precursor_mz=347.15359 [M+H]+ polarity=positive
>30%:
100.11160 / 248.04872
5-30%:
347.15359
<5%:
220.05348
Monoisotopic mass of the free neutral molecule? 346.1463
What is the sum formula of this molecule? C17H22N4O2S
Note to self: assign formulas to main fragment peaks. 248.04872 C11H10N3O2S+; 100.11160 C6H14N+
How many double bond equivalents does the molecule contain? 9
Structure, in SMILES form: CCc1nc2sc(C(c3ccco3)N3CCCC(C)C3)c(O)n2n1
Instrument: Orbitrap ID-X
Collision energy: NCE 20
